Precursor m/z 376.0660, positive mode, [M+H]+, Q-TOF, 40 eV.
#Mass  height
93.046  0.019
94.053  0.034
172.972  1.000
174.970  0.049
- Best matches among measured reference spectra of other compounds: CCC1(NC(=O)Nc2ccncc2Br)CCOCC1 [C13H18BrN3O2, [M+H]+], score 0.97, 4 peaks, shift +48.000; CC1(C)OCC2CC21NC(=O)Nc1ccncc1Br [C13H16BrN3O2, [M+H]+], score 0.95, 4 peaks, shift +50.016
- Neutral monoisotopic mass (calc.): 375.0582
- What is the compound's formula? C17H18BrN3O2
- Product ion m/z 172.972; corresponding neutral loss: C12H13NO2
- Candidate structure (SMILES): c1nccc(NC(=O)NC2(c3cccc(OC)c3)CCC2)c1Br
